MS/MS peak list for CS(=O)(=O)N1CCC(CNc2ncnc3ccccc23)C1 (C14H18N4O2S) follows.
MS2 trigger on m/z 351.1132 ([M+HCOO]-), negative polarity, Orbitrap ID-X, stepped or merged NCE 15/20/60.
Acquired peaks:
intense (above 30% of base peak): 227.130 [C13H15N4-]; 305.108 [C14H17N4O2S-]
moderate (5-30%): 93.996 [CH4NO2S-]; 144.056 [C8H6N3-]
faint (below 5%): 44.998; 63.962 [O2S-]; 78.985 [CH3O2S-]
